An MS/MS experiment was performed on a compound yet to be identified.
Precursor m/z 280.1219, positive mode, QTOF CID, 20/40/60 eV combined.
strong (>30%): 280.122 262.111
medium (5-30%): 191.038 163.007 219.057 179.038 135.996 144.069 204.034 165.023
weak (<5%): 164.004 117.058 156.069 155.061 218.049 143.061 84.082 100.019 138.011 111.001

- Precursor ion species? [M+H]+
- Anyone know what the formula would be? C14H18ClN3O
- SMILES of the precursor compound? CC(O)CN1CCN(c2cc(Cl)ccc2C#N)CC1
- So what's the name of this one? 4-chloro-2-{4-[(2R)-2-hydroxypropyl]piperazin-1-yl}benzonitrile
